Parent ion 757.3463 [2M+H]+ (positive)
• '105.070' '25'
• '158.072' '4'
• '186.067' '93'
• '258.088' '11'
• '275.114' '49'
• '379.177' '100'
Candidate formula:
C21H22N4O3
Which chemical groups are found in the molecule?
ester, amide, benzene ring
Top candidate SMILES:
Cc1nc(-c2cccc(C(=O)OC(C)C(=O)NC(C)c3ccccc3)c2)n[nH]1
Library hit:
1-[(1-phenylethyl)carbamoyl]ethyl 3-(5-methyl-1H-1,2,4-triazol-3-yl)benzoate
MS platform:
Bruker timsTOF Pro 2
CE:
stepped 20/40/60 eV
CCS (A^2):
273.1
